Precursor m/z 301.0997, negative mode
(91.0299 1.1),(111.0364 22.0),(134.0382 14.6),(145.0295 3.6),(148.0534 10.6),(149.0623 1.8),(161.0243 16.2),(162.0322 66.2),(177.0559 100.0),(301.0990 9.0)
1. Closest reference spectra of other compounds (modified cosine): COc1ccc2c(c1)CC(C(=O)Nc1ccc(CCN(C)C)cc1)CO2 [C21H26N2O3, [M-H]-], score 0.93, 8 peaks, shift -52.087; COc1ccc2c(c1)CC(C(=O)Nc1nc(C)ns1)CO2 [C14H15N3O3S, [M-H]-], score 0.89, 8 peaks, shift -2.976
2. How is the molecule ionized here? [M-H]-
3. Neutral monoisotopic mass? 302.1067
4. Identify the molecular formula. C16H15FN2O3
5. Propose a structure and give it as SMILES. COc1ccc2c(c1)CC(C(=O)Nc1ccc(F)cn1)CO2
6. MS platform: Bruker timsTOF Pro 2
7. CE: 20/40/60 eV combined
8. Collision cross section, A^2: 173.4
